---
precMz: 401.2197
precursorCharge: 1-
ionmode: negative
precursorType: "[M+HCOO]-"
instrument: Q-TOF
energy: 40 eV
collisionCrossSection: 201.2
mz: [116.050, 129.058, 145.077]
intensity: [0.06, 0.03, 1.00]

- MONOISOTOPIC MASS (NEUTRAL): 356.2212
- Which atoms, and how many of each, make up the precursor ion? C21H29N4O4-
- Fragmentation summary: 145.077 C9H9N2-, 116.050 C8H6N-
- Assignment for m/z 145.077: C9H9N2-
- The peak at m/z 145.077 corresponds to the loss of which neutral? C12H20N2O4
- Chemical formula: C20H28N4O2
- Structure, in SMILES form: c12ccccc1[nH]c(CNC(=O)NC1CCN(C3CCCC3O)CC1)c2
